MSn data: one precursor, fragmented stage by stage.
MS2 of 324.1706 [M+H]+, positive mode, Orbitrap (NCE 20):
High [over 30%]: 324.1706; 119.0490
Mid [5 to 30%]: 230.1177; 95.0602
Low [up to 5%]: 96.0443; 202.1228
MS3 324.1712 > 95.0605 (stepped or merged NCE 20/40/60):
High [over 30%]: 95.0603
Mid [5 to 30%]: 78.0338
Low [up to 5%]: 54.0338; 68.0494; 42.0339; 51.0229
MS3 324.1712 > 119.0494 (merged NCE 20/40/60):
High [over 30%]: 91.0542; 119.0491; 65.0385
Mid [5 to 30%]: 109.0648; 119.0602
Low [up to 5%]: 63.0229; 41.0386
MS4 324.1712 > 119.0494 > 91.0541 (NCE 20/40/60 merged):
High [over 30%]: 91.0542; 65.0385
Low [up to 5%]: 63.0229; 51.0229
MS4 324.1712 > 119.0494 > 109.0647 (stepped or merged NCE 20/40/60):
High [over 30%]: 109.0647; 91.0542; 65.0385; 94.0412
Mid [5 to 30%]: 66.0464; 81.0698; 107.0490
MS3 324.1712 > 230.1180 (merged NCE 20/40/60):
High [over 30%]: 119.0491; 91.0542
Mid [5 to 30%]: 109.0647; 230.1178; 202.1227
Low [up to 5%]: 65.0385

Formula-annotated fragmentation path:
C19H22N3O2+ -(C14H15NO2)-> C5H7N2+
C19H22N3O2+ -(C11H15N3O)-> C8H7O+ -(CO)-> C7H7+
C19H22N3O2+ -(C5H6N2)-> C14H16NO2+
1. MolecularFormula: C19H21N3O2
2. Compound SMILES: Cc1ccc(C(=O)N2CCCC(C(=O)Nc3ccncc3)C2)cc1
